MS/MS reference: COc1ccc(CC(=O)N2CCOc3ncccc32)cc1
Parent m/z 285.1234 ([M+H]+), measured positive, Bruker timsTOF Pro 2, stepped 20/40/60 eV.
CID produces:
Major, over 30%: 121.0652 137.0713 285.1240
Moderate, 5 to 30%: 77.0389 78.0340 78.0463 91.0545 109.0764
